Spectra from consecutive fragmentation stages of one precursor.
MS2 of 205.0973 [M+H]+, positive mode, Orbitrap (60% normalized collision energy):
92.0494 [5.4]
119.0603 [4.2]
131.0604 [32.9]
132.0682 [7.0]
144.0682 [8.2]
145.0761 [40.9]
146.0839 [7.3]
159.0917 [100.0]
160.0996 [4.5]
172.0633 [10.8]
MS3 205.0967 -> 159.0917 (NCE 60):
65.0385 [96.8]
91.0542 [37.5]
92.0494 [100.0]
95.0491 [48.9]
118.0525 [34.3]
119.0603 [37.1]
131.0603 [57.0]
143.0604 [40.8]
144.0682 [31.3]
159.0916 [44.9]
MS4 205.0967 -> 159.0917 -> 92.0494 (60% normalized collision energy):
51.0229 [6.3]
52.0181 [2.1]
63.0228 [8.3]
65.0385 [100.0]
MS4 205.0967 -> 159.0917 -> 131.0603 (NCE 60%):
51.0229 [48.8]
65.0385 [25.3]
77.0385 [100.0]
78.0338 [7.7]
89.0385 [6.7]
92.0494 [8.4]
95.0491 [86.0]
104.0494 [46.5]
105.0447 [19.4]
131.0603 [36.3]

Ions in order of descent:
C11H13N2O2+ -(CH2O2)-> C10H11N2+ -(C2H4)-> C8H7N2+
FORMULA: C11H12N2O2
SMILES: CCc1nc2ccccc2n1CC(=O)O
